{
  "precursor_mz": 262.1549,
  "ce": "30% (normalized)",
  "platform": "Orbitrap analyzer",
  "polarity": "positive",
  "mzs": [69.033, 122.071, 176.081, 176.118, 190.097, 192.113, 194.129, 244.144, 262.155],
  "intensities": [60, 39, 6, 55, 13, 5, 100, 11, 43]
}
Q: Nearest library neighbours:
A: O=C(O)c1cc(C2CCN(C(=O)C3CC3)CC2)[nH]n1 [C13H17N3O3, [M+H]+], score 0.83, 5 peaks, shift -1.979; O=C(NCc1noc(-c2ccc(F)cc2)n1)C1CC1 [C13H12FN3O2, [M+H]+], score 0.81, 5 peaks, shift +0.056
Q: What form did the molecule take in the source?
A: [M+H]+
Q: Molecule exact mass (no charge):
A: 261.1477
Q: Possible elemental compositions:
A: C14H19N3O2 (-0.4 ppm), C9H20ClN7 (+2.9 ppm), C7H19N9S (-3.0 ppm), C9H19F4N3O (+4.6 ppm), C11H20FN3O3 (-4.8 ppm)
Q: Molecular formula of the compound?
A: C14H19N3O2
Q: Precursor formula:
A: C14H20N3O2+
Q: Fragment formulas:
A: 244.144 C14H18N3O+; 194.129 C10H16N3O+; 192.113 C10H14N3O+; 190.097 C10H12N3O+; 176.118 C10H14N3+; 176.081 C9H10N3O+; 122.071 C6H8N3+; 69.033 C4H5O+
Q: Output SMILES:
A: O=C(Nc1cccnc1N1CCC(O)CC1)C1CC1
